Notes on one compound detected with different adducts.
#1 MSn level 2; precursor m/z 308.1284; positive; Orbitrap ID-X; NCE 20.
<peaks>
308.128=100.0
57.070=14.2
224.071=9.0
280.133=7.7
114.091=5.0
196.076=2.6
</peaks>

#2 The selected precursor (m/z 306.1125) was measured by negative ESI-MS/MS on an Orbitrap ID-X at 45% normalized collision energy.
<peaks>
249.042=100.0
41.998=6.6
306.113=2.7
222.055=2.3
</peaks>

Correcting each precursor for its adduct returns 307.1211 from 308.1284 as [M+H]+, 307.1198 from 306.1125 as [M-H]-.
Q: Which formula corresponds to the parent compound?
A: C19H17NO3
Q: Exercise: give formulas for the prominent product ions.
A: from the [M+H]+ precursor, 280.133 C18H18NO2+, 224.071 C14H10NO2+, 57.070 C4H9+
Q: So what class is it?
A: Phenanthraquinones
Q: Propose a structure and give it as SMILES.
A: CC(C)(C)C(=O)Nc1ccc2c(c1)C(=O)C(=O)c1ccccc1-2
